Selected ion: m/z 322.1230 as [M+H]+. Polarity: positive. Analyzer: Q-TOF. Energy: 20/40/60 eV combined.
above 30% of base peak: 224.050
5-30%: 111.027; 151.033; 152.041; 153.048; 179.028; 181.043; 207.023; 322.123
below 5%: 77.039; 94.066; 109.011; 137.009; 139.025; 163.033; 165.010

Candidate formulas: C15H19N3O3S (+3.1 ppm), C13H21FNO5P (+4.9 ppm), C12H17F2N3O5 (+6.5 ppm); 52 CHNOPSFCl formulas within 10 ppm. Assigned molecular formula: C15H19N3O3S. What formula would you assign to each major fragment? 224.050 C9H10N3O2S+; 207.023 C9H7N2O2S+; 181.043 C8H9N2OS+; 179.028 C8H7N2OS+; 165.010 C7H5N2OS+; 153.048 C7H9N2S+; 152.041 C7H8N2S+; 151.033 C7H7N2S+. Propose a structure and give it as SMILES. CCC(C)CC(=O)Nc1nc(-c2cc(C(N)=O)oc2C)cs1.
